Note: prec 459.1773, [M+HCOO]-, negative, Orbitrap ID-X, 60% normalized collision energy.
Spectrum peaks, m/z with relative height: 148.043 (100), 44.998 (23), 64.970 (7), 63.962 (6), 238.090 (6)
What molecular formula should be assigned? C20H28F2N2O3S. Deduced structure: C1(CNC(=O)c2cc(S(=O)(=O)N3CCCCC3)ccc2C)CCC(F)(F)CC1.
